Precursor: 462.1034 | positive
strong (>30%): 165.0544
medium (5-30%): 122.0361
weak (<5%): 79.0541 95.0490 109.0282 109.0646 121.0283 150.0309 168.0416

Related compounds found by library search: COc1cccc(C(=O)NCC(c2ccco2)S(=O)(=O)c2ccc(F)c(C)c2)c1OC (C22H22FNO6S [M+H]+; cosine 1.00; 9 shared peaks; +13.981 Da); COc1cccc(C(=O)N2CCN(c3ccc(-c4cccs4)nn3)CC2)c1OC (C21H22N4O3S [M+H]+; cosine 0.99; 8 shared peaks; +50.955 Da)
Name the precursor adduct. [M+H]+
Exact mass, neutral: 461.0967
Formulas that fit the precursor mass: C22H23NO6S2 (-1.2 ppm), C26H15N5O2S (+3.2 ppm), C16H19F4NO10 (+3.5 ppm), C23H25ClNO3PS (-4.3 ppm); 177 CHNOPSFCl formulas within 5 ppm
Formula: C22H23NO6S2
Parent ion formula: C22H24NO6S2+
Main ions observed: 165.0544 C9H9O3+, 150.0309 C8H6O3+, 122.0361 C7H6O2+
Report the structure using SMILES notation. COc1ccc(S(=O)(=O)C(CNC(=O)c2cccc(OC)c2OC)c2cccs2)cc1
MS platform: Orbitrap ID-X
Which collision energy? NCE 60
